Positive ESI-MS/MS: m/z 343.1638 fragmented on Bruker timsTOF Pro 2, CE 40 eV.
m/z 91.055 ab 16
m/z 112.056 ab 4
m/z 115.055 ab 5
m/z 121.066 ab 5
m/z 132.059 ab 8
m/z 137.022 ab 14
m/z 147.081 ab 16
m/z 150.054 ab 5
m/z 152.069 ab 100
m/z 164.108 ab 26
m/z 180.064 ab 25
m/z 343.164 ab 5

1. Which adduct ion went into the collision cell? [M+H]+
2. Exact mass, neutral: 342.1555
3. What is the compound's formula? C17H21F3N2O2
4. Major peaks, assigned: 180.064 C7H9F3NO+, 152.069 C6H9F3N+, 137.022 C5H4F3O+
5. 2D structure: COc1cccc(C2(NC(=O)C3CN(C)CC3C(F)(F)F)CC2)c1
6. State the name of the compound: (3S,4S)-N-[1-(3-methoxyphenyl)cyclopropyl]-1-methyl-4-(trifluoromethyl)pyrrolidine-3-carboxamide
